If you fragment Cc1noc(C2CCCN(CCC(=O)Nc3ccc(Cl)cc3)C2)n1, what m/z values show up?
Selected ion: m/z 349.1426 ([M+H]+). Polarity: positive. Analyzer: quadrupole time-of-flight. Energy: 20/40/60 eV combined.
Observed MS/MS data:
<peaks>
96.0817:3 [C6H10N+]
124.0765:8 [C7H10NO+]
137.0713:5 [C7H9N2O+]
180.1136:100 [C9H14N3O+]
349.1432:33 [C17H22ClN4O2+]
</peaks>
CCS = 184.1
